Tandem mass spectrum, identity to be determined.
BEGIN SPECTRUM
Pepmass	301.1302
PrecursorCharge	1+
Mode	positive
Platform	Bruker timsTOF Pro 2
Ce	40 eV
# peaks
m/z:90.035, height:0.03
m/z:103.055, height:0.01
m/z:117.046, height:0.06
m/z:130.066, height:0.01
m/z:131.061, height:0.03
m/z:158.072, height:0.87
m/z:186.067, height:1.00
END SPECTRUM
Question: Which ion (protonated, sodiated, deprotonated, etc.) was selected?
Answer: [M+H]+
Question: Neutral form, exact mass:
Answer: 300.1222
Question: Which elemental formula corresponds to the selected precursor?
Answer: C15H17N4O3+
Question: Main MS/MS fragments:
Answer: 186.067 C10H8N3O+; 158.072 C9H8N3+; 90.035 C6H4N+
Question: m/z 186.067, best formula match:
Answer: C10H8N3O+
Question: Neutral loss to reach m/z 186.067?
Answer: C5H9NO2
Question: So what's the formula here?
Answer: C15H16N4O3
Question: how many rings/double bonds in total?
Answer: 10
Question: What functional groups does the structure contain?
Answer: carboxylic acid; amide; benzene ring; pyrrolidine
Question: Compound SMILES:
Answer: Cc1nnc(-c2ccc(C(=O)N3CCC(C(=O)O)C3)cc2)[nH]1
